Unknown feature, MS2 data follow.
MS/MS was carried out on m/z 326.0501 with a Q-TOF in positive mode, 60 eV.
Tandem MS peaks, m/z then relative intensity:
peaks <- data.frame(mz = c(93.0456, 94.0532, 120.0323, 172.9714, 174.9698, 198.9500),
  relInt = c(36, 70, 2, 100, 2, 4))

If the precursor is [M+H]+, then M = 326.0501 - 1.0073 = 325.0428 Da.
Elemental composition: C13H16BrN3O2, +0.7 ppm, RDBE 7.
Annotated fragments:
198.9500 C6H4BrN2O+, loss of C7H13NO
172.9714 C5H6BrN2+, loss of C8H11NO2
94.0532 C5H6N2+, loss of C8H11BrNO2
93.0456 C5H5N2+, loss of C8H12BrNO2
Parts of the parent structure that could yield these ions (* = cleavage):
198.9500 *C(=O)Nc1ccncc1Br
172.9714 *Nc1ccncc1Br
94.0532 *Nc1ccncc1*
93.0456 *Nc1ccncc1*
Final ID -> C12(NC(=O)Nc3ccncc3Br)CC1COC2(C)C | C13H16BrN3O2
